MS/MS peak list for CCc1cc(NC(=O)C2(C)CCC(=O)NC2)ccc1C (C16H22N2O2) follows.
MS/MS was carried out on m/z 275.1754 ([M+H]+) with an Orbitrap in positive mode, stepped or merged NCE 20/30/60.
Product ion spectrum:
41.038:31 55.018:428 55.054:22 56.049:22 69.033:28 69.070:118 84.080:78 112.075:999 134.096:49 136.112:45 186.128:26 218.154:67 246.149:382 275.176:349
